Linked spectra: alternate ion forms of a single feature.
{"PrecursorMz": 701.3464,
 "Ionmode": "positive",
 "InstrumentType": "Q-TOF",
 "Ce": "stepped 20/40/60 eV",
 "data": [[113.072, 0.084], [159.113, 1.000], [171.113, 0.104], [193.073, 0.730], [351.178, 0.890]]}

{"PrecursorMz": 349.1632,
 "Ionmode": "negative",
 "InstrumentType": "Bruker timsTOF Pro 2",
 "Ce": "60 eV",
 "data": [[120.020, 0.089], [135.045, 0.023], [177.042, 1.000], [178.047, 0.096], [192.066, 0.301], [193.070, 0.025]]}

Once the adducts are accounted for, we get 350.1696 from 701.3464 as [2M+H]+; 350.1705 from 349.1632 as [M-H]-.
1. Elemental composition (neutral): C15H22N6O4
2. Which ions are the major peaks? from the [2M+H]+ precursor, 351.178 C15H23N6O4+; 193.073 C8H9N4O2+; 171.113 C8H15N2O2+; 159.113 C7H15N2O2+; 113.072 C5H9N2O+
3. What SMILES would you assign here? CCOC(=O)N1CCN(Cc2nc3c([nH]2)c(=O)n(C)c(=O)n3C)CC1
